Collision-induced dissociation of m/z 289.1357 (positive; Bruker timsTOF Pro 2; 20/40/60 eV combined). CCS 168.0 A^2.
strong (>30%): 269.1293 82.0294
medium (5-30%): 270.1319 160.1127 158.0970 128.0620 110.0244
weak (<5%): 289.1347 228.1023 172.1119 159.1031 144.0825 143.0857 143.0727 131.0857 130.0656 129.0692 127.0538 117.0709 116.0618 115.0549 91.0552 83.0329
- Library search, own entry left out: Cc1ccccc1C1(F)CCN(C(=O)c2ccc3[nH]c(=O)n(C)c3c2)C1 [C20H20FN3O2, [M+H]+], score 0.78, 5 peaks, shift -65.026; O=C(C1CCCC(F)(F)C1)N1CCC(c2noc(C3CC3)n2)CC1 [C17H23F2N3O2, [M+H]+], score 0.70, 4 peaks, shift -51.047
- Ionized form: [M+H]+
- Possible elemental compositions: C17H21O2P (+1.8 ppm), C16H17FN2O2 (+3.5 ppm), C13H18F6 (-9.9 ppm); 28 CHNOPSFCl formulas within 10 ppm
- MolecularFormula: C16H17FN2O2
- Interpreted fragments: 269.1293 C16H17N2O2+; 158.0970 C11H12N+; 110.0244 C5H4NO2+
- Which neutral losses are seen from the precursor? FH (hydrogen fluoride) to 269.1293
- Functional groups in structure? amide, benzene ring, pyrrolidine
- Which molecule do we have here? 5-[3-fluoro-3-(2-methylphenyl)pyrrolidine-1-carbonyl]-3-methyl-1,2-oxazole
- Structure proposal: C1CN(C(=O)c2cc(C)no2)CC1(F)c1ccccc1C
